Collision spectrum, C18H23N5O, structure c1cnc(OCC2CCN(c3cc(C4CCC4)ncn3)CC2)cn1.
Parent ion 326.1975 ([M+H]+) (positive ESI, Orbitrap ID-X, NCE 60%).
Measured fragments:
```
  202.1337/999
  134.0709/423
  148.0866/193
  174.1024/99
  298.1665/48
  230.1652/39
  69.0696/39
  122.0710/34
  81.0695/34
  160.0867/32
  176.1181/21
```
